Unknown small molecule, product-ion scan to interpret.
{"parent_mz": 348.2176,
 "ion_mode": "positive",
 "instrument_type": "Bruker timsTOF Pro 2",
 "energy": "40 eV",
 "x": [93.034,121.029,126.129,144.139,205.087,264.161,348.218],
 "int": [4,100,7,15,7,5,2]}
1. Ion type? [M+H]+
2. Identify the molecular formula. C20H29NO4
3. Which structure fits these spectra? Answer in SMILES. N1(C(=O)c2ccc(OC3CCOCC3)cc2)CCC(CO)(CCC)C1
4. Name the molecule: {1-[4-(oxan-4-yloxy)benzoyl]-3-propylpyrrolidin-3-yl}methanol
